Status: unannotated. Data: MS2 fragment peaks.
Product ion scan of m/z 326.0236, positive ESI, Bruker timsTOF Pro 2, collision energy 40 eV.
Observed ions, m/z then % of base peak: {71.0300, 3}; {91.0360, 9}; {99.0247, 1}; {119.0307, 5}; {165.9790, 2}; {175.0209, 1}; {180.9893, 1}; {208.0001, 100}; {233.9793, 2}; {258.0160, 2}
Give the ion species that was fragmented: [M+H]+. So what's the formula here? C13H9F2N3OS2. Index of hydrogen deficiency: 10. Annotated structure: O=C(Nc1nc2ccc3scnc3c2s1)C1CC(F)(F)C1.
